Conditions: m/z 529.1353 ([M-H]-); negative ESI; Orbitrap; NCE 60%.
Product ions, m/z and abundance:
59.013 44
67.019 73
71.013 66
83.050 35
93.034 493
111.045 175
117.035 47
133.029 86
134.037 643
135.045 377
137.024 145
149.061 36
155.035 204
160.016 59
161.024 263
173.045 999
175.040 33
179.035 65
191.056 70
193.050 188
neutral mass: 530.1424
precursor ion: C26H25O12-
fragments: 173.045 C7H9O5-; 161.024 C9H5O3-; 135.045 C8H7O2-; 134.037 C8H6O2-; 93.034 C6H5O-
diagnostic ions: 191.056 = quinate
formula: C26H26O12
rdbe: 14
class: Alcohols and polyols
groups: carboxylic acid, ester, phenol, alcohol, methoxy, benzene ring
smiles: COc1ccc(C=CC(=O)OC2C(O)CC(O)(C(=O)O)CC2OC(=O)C=Cc2ccc(O)c(O)c2)cc1O
